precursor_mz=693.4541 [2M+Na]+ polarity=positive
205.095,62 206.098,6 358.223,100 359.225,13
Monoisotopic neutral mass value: 335.2321. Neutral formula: C17H29N5O2. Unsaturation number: 6. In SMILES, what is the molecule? CCCN(Cc1cnn(C)c1)C(=O)NC1CCC(C(=O)NC)CC1. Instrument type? Bruker timsTOF Pro 2. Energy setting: 60 eV. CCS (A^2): 261.0.
